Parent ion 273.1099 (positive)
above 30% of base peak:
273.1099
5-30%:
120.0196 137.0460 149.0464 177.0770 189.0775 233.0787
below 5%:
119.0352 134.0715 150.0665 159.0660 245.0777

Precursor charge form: [M+H]+
Give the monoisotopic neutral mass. 272.1022
Composition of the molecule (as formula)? C12H12N6O2
What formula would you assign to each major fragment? 177.0770 C8H9N4O+; 149.0464 C6H5N4O+; 137.0460 C5H5N4O+
Assign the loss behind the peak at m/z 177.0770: C4H4N2O
Structure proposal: Cc1nc(Cn2cnc3c(cnn3C3CC3)c2=O)no1
MS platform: Bruker timsTOF Pro 2
Which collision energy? stepped 20/40/60 eV
CCS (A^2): 163.5
